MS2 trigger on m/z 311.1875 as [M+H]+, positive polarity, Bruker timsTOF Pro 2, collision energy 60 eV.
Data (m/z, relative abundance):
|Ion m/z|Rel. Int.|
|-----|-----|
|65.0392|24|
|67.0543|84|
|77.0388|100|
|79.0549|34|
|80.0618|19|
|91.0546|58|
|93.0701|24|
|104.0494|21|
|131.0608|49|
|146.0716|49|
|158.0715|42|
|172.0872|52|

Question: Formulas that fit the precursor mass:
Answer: C10H24ClFN8 (+1.9 ppm), C18H22N4O (+2.8 ppm), C17H26O5 (+7.1 ppm); 23 CHNOPSFCl formulas within 10 ppm
Question: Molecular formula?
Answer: C18H22N4O
Question: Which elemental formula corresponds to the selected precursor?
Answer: C18H23N4O+
Question: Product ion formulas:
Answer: 172.0872 C10H10N3+, 146.0716 C8H8N3+, 91.0546 C7H7+, 77.0388 C6H5+, 67.0543 C5H7+
Question: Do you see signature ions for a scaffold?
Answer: 77.0388 = phenyl
Question: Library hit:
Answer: N-(dicyclopropylmethyl)-3-(4-phenyl-4H-1,2,4-triazol-3-yl)propanamide
Question: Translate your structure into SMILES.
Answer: O=C(CCc1nncn1-c1ccccc1)NC(C1CC1)C1CC1
